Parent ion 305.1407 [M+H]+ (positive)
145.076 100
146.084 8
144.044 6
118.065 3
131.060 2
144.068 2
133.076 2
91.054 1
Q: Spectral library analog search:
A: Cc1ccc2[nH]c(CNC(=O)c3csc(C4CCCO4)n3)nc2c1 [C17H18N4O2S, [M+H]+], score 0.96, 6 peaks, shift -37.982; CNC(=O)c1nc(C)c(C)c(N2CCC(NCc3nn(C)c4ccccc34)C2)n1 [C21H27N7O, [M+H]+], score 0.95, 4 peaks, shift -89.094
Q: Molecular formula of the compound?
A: C18H16N4O
Q: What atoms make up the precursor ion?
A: C18H17N4O+
Q: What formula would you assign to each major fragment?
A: 146.084 C9H10N2+; 145.076 C9H9N2+; 144.044 C9H6NO+
Q: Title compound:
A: N-[(1-METHYL-1H-1,3-BENZODIAZOL-5-YL)METHYL]-1H-INDOLE-6-CARBOXAMIDE
Q: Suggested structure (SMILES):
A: Cn1cnc2cc(CNC(=O)c3ccc4cc[nH]c4c3)ccc21
Q: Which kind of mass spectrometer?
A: Orbitrap ID-X
Q: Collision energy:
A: 60% (normalized)
